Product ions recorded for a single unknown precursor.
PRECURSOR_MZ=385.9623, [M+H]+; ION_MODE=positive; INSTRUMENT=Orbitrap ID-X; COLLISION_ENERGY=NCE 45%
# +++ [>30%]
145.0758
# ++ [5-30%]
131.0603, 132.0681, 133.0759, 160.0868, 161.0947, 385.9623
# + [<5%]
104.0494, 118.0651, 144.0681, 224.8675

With [M+H]+ as the ion type, we get M = 385.9623 - 1.0073 = 384.9550.
Allowing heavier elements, C13H12BrN3O2S2 fits at -1.1 ppm (RDBE 9).
Fragment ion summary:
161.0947 C9H11N3+, loss of C4H2BrO2S2
160.0868 C9H10N3+, loss of C4H3BrO2S2
145.0758 C9H9N2+, loss of C4H4BrNO2S2
133.0759 C8H9N2+, loss of C5H4BrNO2S2
132.0681 C8H8N2+, loss of C5H5BrNO2S2
131.0603 C8H7N2+, loss of C5H6BrNO2S2
Here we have 5-BROMO-N-(2-{1H-PYRROLO[2,3-B]PYRIDIN-3-YL}ETHYL)THIOPHENE-2-SULFONAMIDE, C13H12BrN3O2S2, whose SMILES is O=S(=O)(NCCc1c[nH]c2ncccc12)c1ccc(Br)s1.
